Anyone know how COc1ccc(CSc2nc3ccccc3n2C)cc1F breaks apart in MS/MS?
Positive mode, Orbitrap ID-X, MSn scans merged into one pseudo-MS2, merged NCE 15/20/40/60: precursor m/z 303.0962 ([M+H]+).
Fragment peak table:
51.0229 320 / 70.0212 57 / 77.0384 246 (C6H5+) /
91.0540 33 (C7H7+) / 95.0490 137 / 96.0368 300 (C6H5F+) /
105.0333 89 (C7H5O+) / 105.0445 33 / 109.0446 42 (C7H6F+) /
124.0317 42 (C7H5FO+) / 139.0552 999 (C8H8FO+) / 303.0969 32 (C16H16FN2OS+)
